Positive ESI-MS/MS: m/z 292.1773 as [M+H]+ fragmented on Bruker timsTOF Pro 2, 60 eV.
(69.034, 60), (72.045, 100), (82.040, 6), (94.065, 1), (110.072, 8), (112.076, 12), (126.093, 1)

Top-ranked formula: C14H21N5O2
Ion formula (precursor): C14H22N5O2+
Fragment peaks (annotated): 112.076 C6H10NO+, 72.045 C3H6NO+, 69.034 C4H5O+
Double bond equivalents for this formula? 7
Which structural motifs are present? amide, lactam
Annotated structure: CC1CC(=O)NC(C(=O)NCCn2cnnc2C2CC2)C1
